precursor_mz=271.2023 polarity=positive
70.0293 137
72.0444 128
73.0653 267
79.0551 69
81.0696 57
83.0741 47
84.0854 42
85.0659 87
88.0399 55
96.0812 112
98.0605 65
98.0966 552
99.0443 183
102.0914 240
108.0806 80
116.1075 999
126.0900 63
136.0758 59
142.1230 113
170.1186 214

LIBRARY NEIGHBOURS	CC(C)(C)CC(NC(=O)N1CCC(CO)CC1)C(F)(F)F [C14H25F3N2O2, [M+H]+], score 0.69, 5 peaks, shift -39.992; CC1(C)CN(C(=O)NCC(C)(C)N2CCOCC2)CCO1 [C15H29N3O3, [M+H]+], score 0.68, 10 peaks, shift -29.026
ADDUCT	[M+H]+
FORMULA	C14H26N2O3
GROUPS	amide, morpholine
SMILES	N(CCC(=O)N1CCOC(C)(C)C1)C(=O)C(C)(C)C
INSTRUMENT	Bruker timsTOF Pro 2
COLLISION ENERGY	60 eV
CCS	167.6
